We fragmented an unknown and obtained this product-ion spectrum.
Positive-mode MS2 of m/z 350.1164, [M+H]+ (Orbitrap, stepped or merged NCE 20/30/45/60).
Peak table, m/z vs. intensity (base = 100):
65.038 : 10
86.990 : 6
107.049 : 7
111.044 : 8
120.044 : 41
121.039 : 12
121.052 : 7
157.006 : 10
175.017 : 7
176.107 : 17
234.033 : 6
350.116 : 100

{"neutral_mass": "349.1096", "precursor_ion": "C16H20N3O4S+", "fragments": "176.107 C11H14NO+, 157.006 C5H5N2O2S+, 120.044 C7H6NO+", "formula": "C16H19N3O4S", "rdbe": "9", "groups": "carboxylic acid; thioether; benzene ring", "smiles": "CCCCOc1ccc(C=NNC2=NC(=O)C(CC(=O)O)S2)cc1"}
